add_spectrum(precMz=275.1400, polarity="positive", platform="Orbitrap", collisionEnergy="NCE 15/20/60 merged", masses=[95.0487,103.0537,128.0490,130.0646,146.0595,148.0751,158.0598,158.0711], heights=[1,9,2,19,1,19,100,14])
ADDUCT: [M+H]+
FORMULA: C15H18N2O3
SMILES: c1(C(=O)NC(C(=O)O)C(C)C)ccc2c(ccn2C)c1
